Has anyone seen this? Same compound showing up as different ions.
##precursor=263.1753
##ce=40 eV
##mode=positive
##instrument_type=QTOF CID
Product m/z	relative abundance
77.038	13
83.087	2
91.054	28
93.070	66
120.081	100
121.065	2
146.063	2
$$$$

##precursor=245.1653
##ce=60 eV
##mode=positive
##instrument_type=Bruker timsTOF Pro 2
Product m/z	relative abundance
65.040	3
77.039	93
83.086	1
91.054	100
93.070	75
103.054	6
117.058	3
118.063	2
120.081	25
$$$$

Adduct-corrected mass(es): 262.1680 from 263.1753 as [M+H]+, 262.1686 from 245.1653 as [M+H-H2O]+.
{"formula": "C15H22N2O2", "fragments": "from the [M+H-H2O]+ precursor, 120.081 C8H10N+, 103.054 C8H7+, 93.070 C7H9+, 91.054 C7H7+, 77.039 C6H5+", "smiles": "O=C(NCc1ccccc1CO)NCC1CCCC1"}
